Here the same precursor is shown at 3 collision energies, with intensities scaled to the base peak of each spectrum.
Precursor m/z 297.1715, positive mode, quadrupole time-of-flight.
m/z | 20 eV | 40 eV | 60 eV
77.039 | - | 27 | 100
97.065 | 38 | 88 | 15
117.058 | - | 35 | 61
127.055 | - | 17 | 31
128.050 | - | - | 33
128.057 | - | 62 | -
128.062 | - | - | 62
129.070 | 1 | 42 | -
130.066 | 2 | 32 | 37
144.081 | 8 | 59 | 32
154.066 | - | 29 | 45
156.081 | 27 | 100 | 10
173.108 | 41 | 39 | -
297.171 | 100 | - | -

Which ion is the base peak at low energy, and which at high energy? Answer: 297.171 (C17H21N4O+) and 77.039 (C6H5+), respectively.
ADDUCT	[M+H]+
FRAGMENTS	117.058 C8H7N+; 97.065 C6H9O+; 77.039 C6H5+
FORMULA	C17H20N4O
SMILES	n1nc2c(n1-c1ccccc1)CCN(C(=O)C1CC1(C)C)C2
NAME	5-[(1S)-2,2-dimethylcyclopropanecarbonyl]-1-phenyl-1H,4H,5H,6H,7H-[1,2,3]triazolo[4,5-c]pyridine
